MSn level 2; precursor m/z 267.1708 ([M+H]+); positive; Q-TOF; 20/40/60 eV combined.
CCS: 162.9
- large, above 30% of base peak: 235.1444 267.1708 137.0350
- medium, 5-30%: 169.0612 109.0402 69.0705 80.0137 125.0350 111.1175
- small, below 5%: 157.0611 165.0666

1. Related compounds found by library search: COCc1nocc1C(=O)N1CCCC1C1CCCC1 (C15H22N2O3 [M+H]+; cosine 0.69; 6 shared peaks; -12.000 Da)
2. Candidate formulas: C14H22N2O3 (+1.8 ppm), C11H23FN2O4 (-2.5 ppm), C12H19FN6 (-7.5 ppm); 12 CHNOPSFCl formulas within 10 ppm
3. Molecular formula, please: C14H22N2O3
4. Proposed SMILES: COC(=O)c1cnoc1CN1CCCC1C(C)(C)C
